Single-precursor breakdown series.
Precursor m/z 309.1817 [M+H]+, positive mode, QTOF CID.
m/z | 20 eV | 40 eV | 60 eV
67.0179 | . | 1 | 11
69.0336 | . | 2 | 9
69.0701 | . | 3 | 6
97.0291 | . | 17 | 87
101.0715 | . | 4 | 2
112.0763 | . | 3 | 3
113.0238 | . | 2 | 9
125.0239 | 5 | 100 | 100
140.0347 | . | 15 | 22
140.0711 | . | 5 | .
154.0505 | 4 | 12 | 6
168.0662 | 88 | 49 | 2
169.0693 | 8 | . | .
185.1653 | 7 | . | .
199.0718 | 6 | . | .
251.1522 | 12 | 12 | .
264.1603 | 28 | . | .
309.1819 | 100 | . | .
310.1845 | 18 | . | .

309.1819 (C16H25N2O4+) is most intense at low collision energy but is overtaken by 125.0239 (C6H5O3+) at high collision energy.
Question: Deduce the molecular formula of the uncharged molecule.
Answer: C16H24N2O4
Question: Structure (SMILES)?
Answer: NC(=O)CN(CCC1CCCCC1)Cc1cc(=O)c(O)co1
